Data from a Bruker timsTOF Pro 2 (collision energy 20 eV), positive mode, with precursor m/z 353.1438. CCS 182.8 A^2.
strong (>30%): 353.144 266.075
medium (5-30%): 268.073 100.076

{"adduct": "[M+H]+", "formula": "C19H20N4OS", "fragments": "266.075 C15H12N3S+; 100.076 C5H10NO+", "smiles": "C1COCCN1Cc1nc(-c2cn(CCC#N)c3ccccc23)cs1"}
